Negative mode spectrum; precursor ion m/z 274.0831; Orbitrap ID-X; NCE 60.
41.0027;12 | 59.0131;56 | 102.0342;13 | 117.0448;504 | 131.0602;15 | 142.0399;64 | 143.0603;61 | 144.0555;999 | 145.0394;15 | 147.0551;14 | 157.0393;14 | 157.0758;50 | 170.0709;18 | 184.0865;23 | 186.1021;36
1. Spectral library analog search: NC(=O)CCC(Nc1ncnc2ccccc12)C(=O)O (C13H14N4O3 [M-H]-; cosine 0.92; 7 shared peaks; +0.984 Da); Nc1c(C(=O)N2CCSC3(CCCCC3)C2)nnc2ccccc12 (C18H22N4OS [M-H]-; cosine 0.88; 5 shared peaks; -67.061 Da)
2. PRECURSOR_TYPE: [M-H]-
3. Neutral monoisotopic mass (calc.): 275.0906
4. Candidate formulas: C13H13N3O4 (-0.8 ppm), C10H17ClF3NO2 (+1.4 ppm), C13H19ClFNS (-2.5 ppm), C8H13F4N3O3 (+3.9 ppm); 12 CHNOPSFCl formulas within 5 ppm
5. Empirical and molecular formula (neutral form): C13H13N3O4
6. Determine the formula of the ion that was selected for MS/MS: C13H12N3O4-
7. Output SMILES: O=C(O)CCC(Nc1ncnc2ccccc12)C(=O)O
